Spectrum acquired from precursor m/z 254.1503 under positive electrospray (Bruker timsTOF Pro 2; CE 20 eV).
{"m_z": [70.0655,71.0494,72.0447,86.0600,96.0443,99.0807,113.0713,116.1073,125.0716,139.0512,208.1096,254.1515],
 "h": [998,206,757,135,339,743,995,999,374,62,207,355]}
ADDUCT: [M+H]+
FORMULA: C12H19N3O3
SMILES: C1(NC(=O)Nc2c(C)noc2C)CC(OCC)C1
